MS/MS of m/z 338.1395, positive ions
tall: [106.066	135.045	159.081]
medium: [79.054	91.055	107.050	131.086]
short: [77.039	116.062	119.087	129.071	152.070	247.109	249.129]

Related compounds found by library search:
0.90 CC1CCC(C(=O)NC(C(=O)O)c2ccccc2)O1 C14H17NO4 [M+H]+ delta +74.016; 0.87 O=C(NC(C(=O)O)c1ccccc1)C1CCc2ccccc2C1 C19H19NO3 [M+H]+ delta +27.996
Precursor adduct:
[M+H]+
Formula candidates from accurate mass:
C17H20FNO5 (-1.0 ppm), C20H19NO4 (+2.4 ppm), C10H20FN7O3S (-3.0 ppm); 56 CHNOPSFCl formulas within 10 ppm
Assigned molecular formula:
C20H19NO4
Which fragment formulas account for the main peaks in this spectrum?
159.081 C11H11O+; 135.045 C8H7O2+; 106.066 C7H8N+
Peaks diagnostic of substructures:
91.055 = benzyl/tropylium, 77.039 = phenyl
Compound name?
2-[2-(6,7-dimethyl-1-benzofuran-3-yl)acetamido]-2-phenylacetic acid
Structure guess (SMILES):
Cc1ccc2c(CC(=O)NC(C(=O)O)c3ccccc3)coc2c1C
Instrument:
Bruker timsTOF Pro 2
Collision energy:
40 eV
CCS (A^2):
179.7
